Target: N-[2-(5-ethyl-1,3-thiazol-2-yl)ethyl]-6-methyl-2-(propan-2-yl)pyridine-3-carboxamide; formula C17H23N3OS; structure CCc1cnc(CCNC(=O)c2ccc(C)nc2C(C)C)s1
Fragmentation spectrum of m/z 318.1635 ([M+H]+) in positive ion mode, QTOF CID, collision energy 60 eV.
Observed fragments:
{"mz": [77.0389,91.0548,92.0500,106.0654,118.0655,119.0729,120.0806,132.0810,134.0966,144.0809,147.0682,162.0916], "ab": [20,14,19,37,20,13,15,25,58,100,13,38], "annotation": ["C6H5+","","C6H6N+","","C8H8N+","C8H9N+","C8H10N+","C9H10N+","C9H12N+","C10H10N+","C9H9NO+","C10H12NO+"]}
Ion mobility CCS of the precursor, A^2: 183.1
